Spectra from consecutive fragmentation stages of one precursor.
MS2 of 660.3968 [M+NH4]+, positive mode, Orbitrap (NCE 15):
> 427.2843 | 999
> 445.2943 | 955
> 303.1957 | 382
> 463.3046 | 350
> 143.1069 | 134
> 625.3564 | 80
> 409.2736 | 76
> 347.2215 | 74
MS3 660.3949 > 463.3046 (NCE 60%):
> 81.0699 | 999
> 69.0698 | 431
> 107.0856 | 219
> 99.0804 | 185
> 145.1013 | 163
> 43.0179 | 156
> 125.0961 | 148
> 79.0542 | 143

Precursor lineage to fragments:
C33H58NO12+ -(C6H15NO6)-> C27H43O6+
Question: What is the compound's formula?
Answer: C33H54O12
Question: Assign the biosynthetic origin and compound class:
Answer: Terpenoids > Steroids > Ecdysteroids
Question: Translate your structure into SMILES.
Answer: CC(C)(CCC(O)C(C)(O)C1CCC2(O)C3=CC(=O)C4CC(O)C(O)CC4(C)C3CCC12C)OC1OC(CO)C(O)C(O)C1O
